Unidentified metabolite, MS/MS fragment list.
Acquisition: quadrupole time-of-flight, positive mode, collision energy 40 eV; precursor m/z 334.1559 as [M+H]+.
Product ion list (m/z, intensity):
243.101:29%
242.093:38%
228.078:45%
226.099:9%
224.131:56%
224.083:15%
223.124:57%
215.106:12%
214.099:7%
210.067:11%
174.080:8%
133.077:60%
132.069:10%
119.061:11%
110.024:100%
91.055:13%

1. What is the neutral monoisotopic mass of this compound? 333.1477
2. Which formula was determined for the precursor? C20H20N3O2+
3. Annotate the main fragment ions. 243.101 C13H13N3O2+; 242.093 C13H12N3O2+; 228.078 C12H10N3O2+; 224.131 C15H16N2+; 224.083 C13H10N3O+; 223.124 C15H15N2+; 133.077 C8H9N2+; 110.024 C5H4NO2+
4. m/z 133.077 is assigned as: C8H9N2+
5. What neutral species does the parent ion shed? C7H8 (toluene) to 242.093
6. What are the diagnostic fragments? 91.055 = benzyl/tropylium
7. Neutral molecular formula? C20H19N3O2
8. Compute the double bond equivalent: 13
9. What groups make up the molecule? amide; aniline nitrogen; benzene ring
10. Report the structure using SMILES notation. C1CN(C(=O)c2ncoc2C)c2ccccc2N1Cc1ccccc1
